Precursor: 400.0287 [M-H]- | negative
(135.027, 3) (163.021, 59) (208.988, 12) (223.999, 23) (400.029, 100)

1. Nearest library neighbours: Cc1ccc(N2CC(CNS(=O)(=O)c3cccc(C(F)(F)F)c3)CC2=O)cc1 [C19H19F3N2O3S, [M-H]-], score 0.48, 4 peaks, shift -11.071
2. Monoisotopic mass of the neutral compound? 401.0367
3. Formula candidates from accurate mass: C11H15F3N5O2PS2 (+0.7 ppm), C17H14F3NO3S2 (-1.9 ppm), C17H12ClN5O3S (+2.6 ppm), C23H7N5OS (-2.9 ppm), C18H10F2N3O4P (-4.3 ppm); 109 CHNOPSFCl formulas within 5 ppm
4. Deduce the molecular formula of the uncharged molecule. C17H14F3NO3S2
5. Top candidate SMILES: O=S(=O)(NCC(c1ccsc1)c1ccco1)c1cccc(C(F)(F)F)c1
6. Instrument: Orbitrap ID-X
7. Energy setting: 20% (normalized)
